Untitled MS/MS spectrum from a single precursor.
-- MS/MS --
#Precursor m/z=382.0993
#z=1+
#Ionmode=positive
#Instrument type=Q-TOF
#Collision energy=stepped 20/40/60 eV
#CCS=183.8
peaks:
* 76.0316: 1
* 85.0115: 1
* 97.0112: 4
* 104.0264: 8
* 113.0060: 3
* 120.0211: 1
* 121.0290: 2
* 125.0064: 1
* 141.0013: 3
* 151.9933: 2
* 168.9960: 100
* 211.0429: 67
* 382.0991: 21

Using [M+H]+, the arithmetic 382.0993 - 1.0073 gives 381.0920 Da for M.
Formula: C17H20ClN3O3S, +1.7 ppm, RDBE 9 (one of 154 candidates at 10 ppm).
Major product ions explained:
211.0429 C10H11O3S+, loss of C7H10ClN3
168.9960 C7H5O3S+, loss of C10H16ClN3
97.0112 C5H5S+, loss of C12H16ClN3O3
Which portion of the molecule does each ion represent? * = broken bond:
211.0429 *C(=O)c1ccccc1S(=O)(=O)CCC
168.9960 *C(=O)c1ccccc1S(*)(=O)=O
With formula C17H20ClN3O3S, the structure that explains the spectrum is CCCS(=O)(=O)c1ccccc1C(=O)N1CCC(n2cc(Cl)cn2)C1.
